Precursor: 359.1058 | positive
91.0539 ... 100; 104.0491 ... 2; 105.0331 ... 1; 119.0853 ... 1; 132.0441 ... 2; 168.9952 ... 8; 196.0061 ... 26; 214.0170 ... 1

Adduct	[M+H]+
Neutral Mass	358.0987
Formula	C18H18N2O4S
Fragments	196.0061 C8H6NO3S+, 168.9952 C7H5O3S+, 91.0539 C7H7+
Diagnostic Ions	91.0539 = benzyl/tropylium
Smiles	CC(Cc1ccccc1)NC(=O)CN1C(=O)c2ccccc2S1(=O)=O
Instrument	Orbitrap ID-X
Collision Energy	NCE 60
